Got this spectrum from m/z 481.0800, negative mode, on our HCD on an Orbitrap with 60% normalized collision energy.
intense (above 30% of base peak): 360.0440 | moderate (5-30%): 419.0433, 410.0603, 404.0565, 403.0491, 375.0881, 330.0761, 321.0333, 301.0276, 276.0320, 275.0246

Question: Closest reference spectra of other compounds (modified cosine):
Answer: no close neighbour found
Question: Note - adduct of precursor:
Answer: [M-H]-
Question: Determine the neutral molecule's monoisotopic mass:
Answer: 482.0870
Question: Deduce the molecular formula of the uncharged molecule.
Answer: C23H14ClF3N6O
Question: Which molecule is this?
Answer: Seletalisib
Question: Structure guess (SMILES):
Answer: [O-][n+]1cccc(-c2nc3c(Cl)cccc3cc2C(Nc2ncnc3cccnc23)C(F)(F)F)c1
